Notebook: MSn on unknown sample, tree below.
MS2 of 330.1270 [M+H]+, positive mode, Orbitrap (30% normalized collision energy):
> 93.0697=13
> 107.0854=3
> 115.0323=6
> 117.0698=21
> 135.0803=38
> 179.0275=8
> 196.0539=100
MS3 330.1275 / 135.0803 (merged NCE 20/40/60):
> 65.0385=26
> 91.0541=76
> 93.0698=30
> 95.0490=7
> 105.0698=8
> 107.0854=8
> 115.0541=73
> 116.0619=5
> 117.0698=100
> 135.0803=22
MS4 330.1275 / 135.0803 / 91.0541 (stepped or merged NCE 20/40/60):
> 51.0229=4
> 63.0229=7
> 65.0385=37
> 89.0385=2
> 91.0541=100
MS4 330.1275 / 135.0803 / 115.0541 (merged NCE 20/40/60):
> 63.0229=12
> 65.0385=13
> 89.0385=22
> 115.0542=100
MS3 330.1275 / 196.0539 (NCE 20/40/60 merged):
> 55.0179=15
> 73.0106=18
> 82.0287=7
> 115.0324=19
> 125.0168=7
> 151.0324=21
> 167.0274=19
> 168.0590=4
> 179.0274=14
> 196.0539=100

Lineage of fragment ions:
C17H20N3O2S+, minus C8H9N3OS gives C9H11O+, minus C2H4O gives C7H7+
C17H20N3O2S+, minus C8H9N3OS gives C9H11O+, minus H4O gives C9H7+
C17H20N3O2S+, minus C9H10O gives C8H10N3OS+
FORMULA: C17H19N3O2S
SMILES: Cc1cn2c(=O)cc(CNC(CO)c3ccccc3C)nc2s1
